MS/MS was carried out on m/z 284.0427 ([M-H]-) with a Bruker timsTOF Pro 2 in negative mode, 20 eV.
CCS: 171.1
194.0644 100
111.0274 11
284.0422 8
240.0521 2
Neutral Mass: 285.0493
Candidate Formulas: C12H15NO3S2 (+2.2 ppm), C11H12ClN3O4 (-5.8 ppm), C8H15NO8S (-6.5 ppm), C8H13ClFN3O5 (-9.8 ppm); 36 CHNOPSFCl formulas within 10 ppm
Formula: C12H15NO3S2
Fragments: 194.0644 C10H12NOS-, 111.0274 C6H7S-
Smiles: O=C(O)C1(NC(=O)c2cc(C)c(C)s2)CCSC1
